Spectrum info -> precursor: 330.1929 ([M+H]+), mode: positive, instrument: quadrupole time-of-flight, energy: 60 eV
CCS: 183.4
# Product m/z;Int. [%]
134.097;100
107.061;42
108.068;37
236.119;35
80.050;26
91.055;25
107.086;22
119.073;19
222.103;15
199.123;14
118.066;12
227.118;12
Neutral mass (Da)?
329.1852
Best-fit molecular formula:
C17H23N5O2
Which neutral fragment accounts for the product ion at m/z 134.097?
C8H12N4O2
Give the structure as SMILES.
COC1CN(C(=O)c2ccc(C(C)(C)C)cn2)CC1c1c[nH]nn1
